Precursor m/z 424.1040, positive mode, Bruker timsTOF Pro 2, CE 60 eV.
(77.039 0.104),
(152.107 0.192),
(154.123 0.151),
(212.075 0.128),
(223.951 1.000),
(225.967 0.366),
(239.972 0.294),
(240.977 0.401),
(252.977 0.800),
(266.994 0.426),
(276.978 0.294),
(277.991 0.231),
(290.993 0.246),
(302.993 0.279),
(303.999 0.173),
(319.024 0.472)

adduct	[M+H]+
formula	C19H23BrFN3O2
fragments	319.024 C15H13BrFN2+, 302.993 C14H9BrFN2+, 276.978 C12H7BrFN2+, 266.994 C11H9BrFN2+, 252.977 C10H7BrFN2+, 240.977 C9H7BrFN2+, 225.967 C9H6BrFN+, 223.951 C9H4BrFN+
rdbe	9
groups	alcohol; tertiary amine; benzene ring; pyridine; piperidine; morpholine; aryl fluoride
smiles	OC1(CN2CCOCC2)CCN(c2ccc3cc(Br)c(F)cc3n2)CC1
